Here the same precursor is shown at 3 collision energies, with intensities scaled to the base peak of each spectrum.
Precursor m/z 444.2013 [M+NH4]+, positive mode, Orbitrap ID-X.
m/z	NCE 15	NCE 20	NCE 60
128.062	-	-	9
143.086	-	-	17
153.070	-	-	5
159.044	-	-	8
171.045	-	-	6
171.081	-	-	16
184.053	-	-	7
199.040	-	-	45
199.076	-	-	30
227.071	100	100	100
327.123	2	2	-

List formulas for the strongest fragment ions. 227.071 C14H11O3+, 199.076 C13H11O2+, 171.081 C12H11O+
Neutral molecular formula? C24H26O7
What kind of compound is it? Furanocoumarins
Write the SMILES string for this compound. CC=C(C)C(=O)OC1c2c(ccc3ccc(=O)oc23)OC1C(C)(C)OC(=O)C=C(C)C
Best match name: 3'-Angeloyloxy-4'-senecioyloxy-2',3'-dihydrooroselol
